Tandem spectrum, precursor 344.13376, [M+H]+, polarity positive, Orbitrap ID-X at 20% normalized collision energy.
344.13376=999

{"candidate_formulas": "C17H18FN5S (-0.6 ppm), C11H17F4N5O3 (-0.8 ppm), C18H24Cl2FN (-1.5 ppm), C11H20ClF6N3 (+4.3 ppm); 31 CHNOPSFCl formulas within 5 ppm", "formula": "C17H18FN5S"}
